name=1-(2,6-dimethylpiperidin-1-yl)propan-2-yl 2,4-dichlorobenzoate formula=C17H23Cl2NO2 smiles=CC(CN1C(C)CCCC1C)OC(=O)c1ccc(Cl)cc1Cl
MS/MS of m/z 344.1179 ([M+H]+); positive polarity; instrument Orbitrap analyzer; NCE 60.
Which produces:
55.054 : 119 C4H7+; 58.065 : 161 C3H8N+; 84.081 : 24 C5H10N+; 86.096 : 24 C5H12N+; 154.159 : 30 C10H20N+; 172.956 : 1000 C7H3Cl2O+
